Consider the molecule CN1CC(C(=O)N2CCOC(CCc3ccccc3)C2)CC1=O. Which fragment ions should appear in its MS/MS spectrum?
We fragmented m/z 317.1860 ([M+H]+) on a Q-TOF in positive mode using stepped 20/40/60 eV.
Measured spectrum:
m_z: [91.0544, 98.0601, 99.0441, 131.0861, 192.1391, 246.1494, 274.1446, 317.1868]
y: [18, 15, 6, 30, 28, 13, 83, 100]
ann: ["C7H7+", "C5H8NO+", "C5H7O2+", "C10H11+", "C12H18NO+", "C15H20NO2+", "C16H20NO3+", "C18H25N2O3+"]
